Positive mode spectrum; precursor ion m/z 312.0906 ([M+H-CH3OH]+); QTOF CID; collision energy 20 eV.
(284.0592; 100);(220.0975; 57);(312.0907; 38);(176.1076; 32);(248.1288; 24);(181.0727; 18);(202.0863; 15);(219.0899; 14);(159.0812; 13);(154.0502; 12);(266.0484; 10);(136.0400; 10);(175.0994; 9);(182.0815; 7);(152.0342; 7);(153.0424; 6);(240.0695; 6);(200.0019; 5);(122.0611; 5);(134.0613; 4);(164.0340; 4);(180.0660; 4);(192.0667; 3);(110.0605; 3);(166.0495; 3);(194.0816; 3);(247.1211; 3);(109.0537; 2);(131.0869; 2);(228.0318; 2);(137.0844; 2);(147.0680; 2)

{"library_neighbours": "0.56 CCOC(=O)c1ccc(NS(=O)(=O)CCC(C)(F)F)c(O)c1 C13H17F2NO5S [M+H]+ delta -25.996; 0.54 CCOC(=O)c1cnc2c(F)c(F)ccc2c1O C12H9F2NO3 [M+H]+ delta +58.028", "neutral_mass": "343.1090", "formula": "C15H21NO6S", "groups": "ester, phenol, methoxy, aniline nitrogen, sulfonamide, benzene ring", "smiles": "CCOC(=O)c1ccc(NS(=O)(=O)CC2(OC)CCC2)c(O)c1", "name": "ethyl 3-hydroxy-4-[(1-methoxycyclobutyl)methanesulfonamido]benzoate"}
